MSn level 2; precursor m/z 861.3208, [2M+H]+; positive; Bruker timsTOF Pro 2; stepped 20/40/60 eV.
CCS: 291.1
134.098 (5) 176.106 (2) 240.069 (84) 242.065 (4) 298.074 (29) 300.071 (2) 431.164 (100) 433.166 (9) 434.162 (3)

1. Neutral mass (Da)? 430.1562
2. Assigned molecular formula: C22H26N2O5S
3. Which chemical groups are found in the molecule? ester; amide; sulfonamide; benzene ring
4. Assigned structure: CCN(CC)S(=O)(=O)c1ccc(C(=O)OCC(=O)N2c3ccccc3CC2C)cc1
